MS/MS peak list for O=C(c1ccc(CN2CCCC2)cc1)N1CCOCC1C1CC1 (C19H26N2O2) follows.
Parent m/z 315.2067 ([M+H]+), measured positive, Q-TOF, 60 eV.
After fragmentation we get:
82.0658 : 9 C5H8N+
89.0391 : 3 C7H5+
90.0470 : 10 C7H6+
91.0549 : 100 C7H7+
103.0548 : 6 C8H7+
105.0708 : 5
115.0552 : 15 C9H7+
116.0626 : 11 C9H8+
117.0706 : 15 C9H9+
118.0422 : 4 C8H6O+
126.0930 : 4 C7H12NO+
127.0549 : 4 C10H7+
128.0628 : 17 C10H8+
129.0704 : 13 C10H9+
130.0737 : 9
131.0864 : 8 C10H11+
141.0709 : 8 C11H9+
142.0759 : 6
144.0579 : 5 C10H8O+
145.1020 : 6 C11H13+
CCS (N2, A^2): 189.2
